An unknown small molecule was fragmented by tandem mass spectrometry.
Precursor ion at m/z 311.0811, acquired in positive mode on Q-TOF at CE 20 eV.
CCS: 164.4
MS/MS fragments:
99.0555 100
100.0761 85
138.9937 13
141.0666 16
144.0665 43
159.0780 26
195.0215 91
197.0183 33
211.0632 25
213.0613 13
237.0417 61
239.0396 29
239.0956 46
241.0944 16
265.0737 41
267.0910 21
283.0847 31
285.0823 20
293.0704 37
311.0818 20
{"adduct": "[M+H]+", "formula": "C14H15ClN2O4", "smiles": "C(=O)(C(C)C(=O)O)N1CCNC(=O)C1c1ccccc1Cl"}
